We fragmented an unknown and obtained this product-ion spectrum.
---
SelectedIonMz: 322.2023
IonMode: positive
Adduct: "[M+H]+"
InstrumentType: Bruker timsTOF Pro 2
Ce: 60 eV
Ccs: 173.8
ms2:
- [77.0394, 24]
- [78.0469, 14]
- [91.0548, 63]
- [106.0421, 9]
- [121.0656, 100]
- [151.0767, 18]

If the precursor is [M+H]+, then M = 322.2023 - 1.0073 = 321.1950 Da.
Formula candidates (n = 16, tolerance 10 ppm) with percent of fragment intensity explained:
C19H23N5 -1.0 ppm, 92%
C18H27NO4 +3.2 ppm, 100%
C16H24FN5O -4.6 ppm, 100%
C18H28ClN3 -6.7 ppm, 92%
Coverage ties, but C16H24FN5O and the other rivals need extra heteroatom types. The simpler C18H27NO4 is right (+3.2 ppm; RDBE 6).
Main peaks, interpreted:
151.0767 C9H11O2+, loss of C9H17NO2
121.0656 C8H9O+, loss of C10H19NO3; methoxybenzyl
106.0421 C7H6O+, loss of C11H22NO3
91.0548 C7H7+, loss of C11H21NO4; benzyl/tropylium
78.0469 C6H6+, loss of C12H22NO4
77.0394 C6H5+, loss of C12H23NO4; phenyl
Candidate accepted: CCN(Cc1ccc(OC)cc1OC)C(=O)C1CCCOC1C, C18H27NO4.
